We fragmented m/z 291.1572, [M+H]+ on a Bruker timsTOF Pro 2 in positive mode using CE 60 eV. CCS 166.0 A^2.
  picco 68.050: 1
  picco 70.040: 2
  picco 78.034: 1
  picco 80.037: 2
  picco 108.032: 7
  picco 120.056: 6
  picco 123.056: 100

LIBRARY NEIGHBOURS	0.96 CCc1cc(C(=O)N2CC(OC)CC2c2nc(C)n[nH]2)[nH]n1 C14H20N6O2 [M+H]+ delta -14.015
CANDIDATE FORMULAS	C8H21F3N6S (-0.4 ppm), C13H18N6O2 (+2.8 ppm), C15H24F2OS (-5.8 ppm), C18H20F2O (+5.9 ppm), C12H22N2O6 (+7.4 ppm); 21 CHNOPSFCl formulas within 10 ppm
FORMULA	C13H18N6O2
SMILES	CCc1cc(C(=O)N2CC(OC)CC2c2ncn[nH]2)[nH]n1
